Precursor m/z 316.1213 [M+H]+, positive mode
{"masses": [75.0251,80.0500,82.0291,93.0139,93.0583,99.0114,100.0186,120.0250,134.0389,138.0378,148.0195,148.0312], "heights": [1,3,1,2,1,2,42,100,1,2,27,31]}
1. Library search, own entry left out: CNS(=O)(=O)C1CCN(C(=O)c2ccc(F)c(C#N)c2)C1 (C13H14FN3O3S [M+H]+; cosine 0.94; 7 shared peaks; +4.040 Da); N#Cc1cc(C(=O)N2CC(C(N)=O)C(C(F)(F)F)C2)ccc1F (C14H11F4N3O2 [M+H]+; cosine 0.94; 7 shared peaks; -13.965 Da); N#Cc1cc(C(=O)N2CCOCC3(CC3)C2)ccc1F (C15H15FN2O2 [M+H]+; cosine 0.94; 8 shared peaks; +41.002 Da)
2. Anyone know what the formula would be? C15H14FN5O2
3. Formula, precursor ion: C15H15FN5O2+
4. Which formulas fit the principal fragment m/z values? 148.0195 C8H3FNO+; 120.0250 C7H3FN+; 100.0186 C7H2N+; 80.0500 C5H6N+
5. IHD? 11
6. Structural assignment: COC1CN(C(=O)c2ccc(F)c(C#N)c2)CC1c1c[nH]nn1
7. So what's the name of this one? 2-fluoro-5-[(3S,4S)-3-methoxy-4-(1H-1,2,3-triazol-4-yl)pyrrolidine-1-carbonyl]benzonitrile
8. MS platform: Bruker timsTOF Pro 2
9. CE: 60 eV
10. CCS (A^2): 175.8
